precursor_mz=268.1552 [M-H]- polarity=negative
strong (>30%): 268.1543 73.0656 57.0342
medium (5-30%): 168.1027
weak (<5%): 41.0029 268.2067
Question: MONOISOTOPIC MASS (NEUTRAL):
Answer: 269.1627
Question: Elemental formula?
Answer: C14H23NO4
Question: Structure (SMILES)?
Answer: CC(C)(C)OC(=O)N1CC(C(=O)O)C2(CCCC2)C1
Question: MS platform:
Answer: Orbitrap ID-X
Question: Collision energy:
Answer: NCE 20/45/60 merged
